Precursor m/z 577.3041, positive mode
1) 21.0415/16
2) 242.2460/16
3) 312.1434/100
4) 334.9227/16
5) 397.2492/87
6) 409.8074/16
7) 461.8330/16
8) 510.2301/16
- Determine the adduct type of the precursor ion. [2M+H]+
- State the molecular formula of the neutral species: C16H20N2O3
- Which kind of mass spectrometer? Bruker timsTOF Pro 2
- Collision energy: 40 eV
- CCS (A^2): 224.5
